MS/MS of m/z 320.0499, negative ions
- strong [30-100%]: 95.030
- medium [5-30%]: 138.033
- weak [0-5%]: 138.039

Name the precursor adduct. [M-H]-. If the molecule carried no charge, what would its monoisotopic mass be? 321.0568. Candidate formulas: C16H13ClFNO3 (+1.2 ppm), C10H8FN9OS (+4.7 ppm), C11H19ClF3NS2 (-8.7 ppm); 77 CHNOPSFCl formulas within 10 ppm. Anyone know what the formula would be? C16H13ClFNO3. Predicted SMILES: c1(F)ccc(C(=O)NC(CC(=O)O)c2cccc(Cl)c2)cc1. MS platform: Bruker timsTOF Pro 2. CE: 60 eV. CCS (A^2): 176.1.
